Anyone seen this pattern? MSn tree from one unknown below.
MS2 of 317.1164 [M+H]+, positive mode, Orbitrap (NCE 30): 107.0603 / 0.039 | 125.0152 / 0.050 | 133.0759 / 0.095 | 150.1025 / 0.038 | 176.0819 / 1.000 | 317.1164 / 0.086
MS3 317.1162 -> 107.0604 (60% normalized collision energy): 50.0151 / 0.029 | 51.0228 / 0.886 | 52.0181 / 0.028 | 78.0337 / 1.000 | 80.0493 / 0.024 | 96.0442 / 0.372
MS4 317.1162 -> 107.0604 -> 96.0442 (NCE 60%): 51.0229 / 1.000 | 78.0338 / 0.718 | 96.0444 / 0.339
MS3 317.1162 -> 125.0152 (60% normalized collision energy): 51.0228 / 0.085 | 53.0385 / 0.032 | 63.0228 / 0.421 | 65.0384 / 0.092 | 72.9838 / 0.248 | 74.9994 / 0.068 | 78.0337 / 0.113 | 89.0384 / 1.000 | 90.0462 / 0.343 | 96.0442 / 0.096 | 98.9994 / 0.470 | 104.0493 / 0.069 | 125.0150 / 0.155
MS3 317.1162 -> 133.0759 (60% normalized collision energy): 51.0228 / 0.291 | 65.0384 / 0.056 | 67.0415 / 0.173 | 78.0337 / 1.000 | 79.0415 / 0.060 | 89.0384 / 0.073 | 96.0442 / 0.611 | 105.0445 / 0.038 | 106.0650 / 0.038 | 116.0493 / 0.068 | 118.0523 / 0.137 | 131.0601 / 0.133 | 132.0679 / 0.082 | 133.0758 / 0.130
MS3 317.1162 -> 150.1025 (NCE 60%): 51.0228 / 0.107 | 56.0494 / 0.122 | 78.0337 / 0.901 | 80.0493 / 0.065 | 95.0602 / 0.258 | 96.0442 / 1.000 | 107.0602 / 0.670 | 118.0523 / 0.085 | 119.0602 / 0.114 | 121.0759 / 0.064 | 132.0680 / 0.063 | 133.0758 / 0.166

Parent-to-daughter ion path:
C16H18ClN4O+ -(C10H11ClN2O)-> C6H7N2+
C16H18ClN4O+ -(C9H12N4O)-> C7H6Cl+
C16H18ClN4O+ -(C8H9ClN2O)-> C8H9N2+
C16H18ClN4O+ -(C8H6ClNO)-> C8H12N3+
formula	C16H17ClN4O
smiles	O=C(NCc1ccc(Cl)cc1)NC1CN(c2ccccn2)C1
